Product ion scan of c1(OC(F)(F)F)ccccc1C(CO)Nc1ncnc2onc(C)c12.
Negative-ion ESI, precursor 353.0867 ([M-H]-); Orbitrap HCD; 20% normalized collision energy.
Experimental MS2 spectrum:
84.9901 / 100; 323.0754 / 86; 161.0461 / 49; 353.0861 / 8
